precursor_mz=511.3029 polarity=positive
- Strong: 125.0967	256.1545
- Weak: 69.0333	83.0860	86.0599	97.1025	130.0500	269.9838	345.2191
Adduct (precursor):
[2M+H]+
Formula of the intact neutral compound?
C13H21NO4
Best-matching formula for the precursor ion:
C26H43N2O8+
Annotated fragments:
256.1545 C13H22NO4+, 125.0967 C8H13O+, 97.1025 C7H13+
In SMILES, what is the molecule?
CC1(C)C(C(=O)N2CCOC(C(=O)O)C2)C1(C)C
Which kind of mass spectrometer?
Bruker timsTOF Pro 2
CE:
stepped 20/40/60 eV
Collision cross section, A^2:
208.1
